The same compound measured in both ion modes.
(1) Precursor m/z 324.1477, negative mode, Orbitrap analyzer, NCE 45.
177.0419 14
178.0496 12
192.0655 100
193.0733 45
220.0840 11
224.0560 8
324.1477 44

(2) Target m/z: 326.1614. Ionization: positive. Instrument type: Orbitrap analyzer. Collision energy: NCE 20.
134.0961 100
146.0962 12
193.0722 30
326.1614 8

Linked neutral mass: 325.1550 from 324.1477 as [M-H]-; 325.1541 from 326.1614 as [M+H]+
{"formula": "C17H19N5O2", "fragments": "from the [M-H]- precursor, 220.0840 C9H10N5O2-, 193.0733 C8H9N4O2-, 192.0655 C8H8N4O2-, 178.0496 C7H6N4O2-, 177.0419 C7H5N4O2-", "name": "8-(3,4-dihydroisoquinolin-2(1H)-ylmethyl)-1,3-dimethyl-3,9-dihydro-1H-purine-2,6-dione", "smiles": "Cn1c(=O)c2[nH]c(CN3CCc4ccccc4C3)nc2n(C)c1=O"}
